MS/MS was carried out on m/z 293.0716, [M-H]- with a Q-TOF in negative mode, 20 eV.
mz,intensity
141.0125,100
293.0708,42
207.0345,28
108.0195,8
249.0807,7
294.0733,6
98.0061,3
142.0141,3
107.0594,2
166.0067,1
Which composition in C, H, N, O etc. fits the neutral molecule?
C12H14N4O3S
Propose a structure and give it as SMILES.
Cc1ncsc1C(=O)Nc1ccn(C(C)(C)C(=O)O)n1
